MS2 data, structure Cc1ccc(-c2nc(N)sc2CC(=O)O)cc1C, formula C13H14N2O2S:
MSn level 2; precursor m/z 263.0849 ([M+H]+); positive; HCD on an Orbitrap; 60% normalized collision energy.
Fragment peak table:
strong (>30%): 175.0577
medium (5-30%): 58.9948 129.0697 131.0854 141.0699 142.0776 144.0806 158.0963 160.0341 161.0420 162.0499 190.0686 [C11H12NS+] 202.0560 [C11H10N2S+] 203.0639 [C11H11N2S+] 204.0716 [C11H12N2S+]
weak (<5%): 86.9897 91.0540 [C7H7+] 143.0728 147.0262 189.0481 [C10H9N2S+]
